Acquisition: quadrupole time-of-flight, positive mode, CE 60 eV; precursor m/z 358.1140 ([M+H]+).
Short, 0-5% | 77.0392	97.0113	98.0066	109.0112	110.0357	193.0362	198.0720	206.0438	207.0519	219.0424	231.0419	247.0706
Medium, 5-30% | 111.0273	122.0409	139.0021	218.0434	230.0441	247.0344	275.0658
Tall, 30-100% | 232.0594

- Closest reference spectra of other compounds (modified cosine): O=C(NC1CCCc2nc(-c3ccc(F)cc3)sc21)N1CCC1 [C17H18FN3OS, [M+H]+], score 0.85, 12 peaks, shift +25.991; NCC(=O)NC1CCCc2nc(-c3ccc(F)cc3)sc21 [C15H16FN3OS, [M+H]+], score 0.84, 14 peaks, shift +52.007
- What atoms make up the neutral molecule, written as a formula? C17H16FN5OS
- Write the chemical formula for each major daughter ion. 275.0658 C14H12FN2OS+; 247.0344 C12H8FN2OS+; 232.0594 C13H11FNS+; 230.0441 C13H9FNS+; 218.0434 C12H9FNS+; 193.0362 C10H8FNS+
- Translate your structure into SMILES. Cc1n[nH]nc1C(=O)NC1CCCc2nc(-c3ccc(F)cc3)sc21
